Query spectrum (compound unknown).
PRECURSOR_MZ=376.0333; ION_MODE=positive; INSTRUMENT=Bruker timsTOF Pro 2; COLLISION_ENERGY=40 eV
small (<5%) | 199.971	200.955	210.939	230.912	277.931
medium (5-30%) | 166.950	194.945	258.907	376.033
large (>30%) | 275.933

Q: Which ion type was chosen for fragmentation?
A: [M+H]+
Q: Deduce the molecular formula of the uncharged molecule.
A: C13H18BrN3O3S
Q: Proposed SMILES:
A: Cc1c(C(=O)N(C)C2CCNC2)cc(Br)cc1S(N)(=O)=O
